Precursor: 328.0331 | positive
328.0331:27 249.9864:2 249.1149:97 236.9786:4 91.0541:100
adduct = [M+H]+
formula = C17H14BrNO
fragments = 249.1149 C17H15NO+, 236.9786 C10H8BrNO+, 91.0541 C7H7+
diagnostic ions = 91.0541 = benzyl/tropylium
smiles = Nc1cc2ccc(Br)cc2cc1OCc1ccccc1
name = 6-BROMO-3-(PHENYLMETHOXY)-2-NAPHTHALENAMINE
instrument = Orbitrap ID-X
collision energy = NCE 15
